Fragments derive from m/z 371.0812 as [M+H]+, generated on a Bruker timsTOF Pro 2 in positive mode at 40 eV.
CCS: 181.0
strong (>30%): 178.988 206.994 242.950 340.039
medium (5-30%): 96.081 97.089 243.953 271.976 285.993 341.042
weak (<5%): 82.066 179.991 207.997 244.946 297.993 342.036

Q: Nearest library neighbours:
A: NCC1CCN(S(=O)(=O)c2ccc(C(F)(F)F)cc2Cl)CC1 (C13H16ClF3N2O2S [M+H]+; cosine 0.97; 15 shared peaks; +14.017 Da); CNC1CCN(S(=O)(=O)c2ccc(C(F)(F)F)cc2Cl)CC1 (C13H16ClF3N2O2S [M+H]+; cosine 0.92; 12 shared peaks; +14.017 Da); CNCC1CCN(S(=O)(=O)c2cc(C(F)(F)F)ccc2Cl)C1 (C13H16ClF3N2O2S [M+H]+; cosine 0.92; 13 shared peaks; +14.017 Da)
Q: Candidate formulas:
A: C16H12FN6O2P (-1.1 ppm), C14H18ClF3N2O2S (+2.6 ppm), C14H12F2N4O6 (+3.9 ppm), C10H15FN4O10 (-8.9 ppm), C12H17ClF6N2S (+9.2 ppm); 161 CHNOPSFCl formulas within 10 ppm
Q: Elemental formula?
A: C14H18ClF3N2O2S
Q: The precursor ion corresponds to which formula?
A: C14H19ClF3N2O2S+
Q: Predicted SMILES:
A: CNCC1CCN(S(=O)(=O)c2ccc(Cl)c(C(F)(F)F)c2)CC1
